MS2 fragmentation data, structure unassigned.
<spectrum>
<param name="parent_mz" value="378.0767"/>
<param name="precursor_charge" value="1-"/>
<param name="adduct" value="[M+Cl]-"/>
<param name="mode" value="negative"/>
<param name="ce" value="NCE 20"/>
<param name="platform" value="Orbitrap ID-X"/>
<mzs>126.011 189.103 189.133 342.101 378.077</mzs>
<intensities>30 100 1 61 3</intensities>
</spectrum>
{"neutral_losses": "ClH (hydrogen chloride) to 342.101", "formula": "C18H18ClN3O2", "smiles": "O=C(Nc1ccc(C(=O)N2CCCC2)cc1)Nc1cccc(Cl)c1"}
